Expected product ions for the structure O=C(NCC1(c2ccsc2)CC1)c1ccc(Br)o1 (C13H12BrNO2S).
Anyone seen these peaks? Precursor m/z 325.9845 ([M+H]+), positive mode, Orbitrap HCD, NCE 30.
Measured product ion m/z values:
data = [(58.995, 4), (97.011, 12, "C5H5S+"), (103.054, 5), (135.026, 4, "C8H7S+"), (137.042, 66, "C8H9S+"), (172.923, 100, "C5H2BrO2+"), (180.048, 3, "C9H10NOS+"), (189.950, 90, "C5H5BrNO2+")]
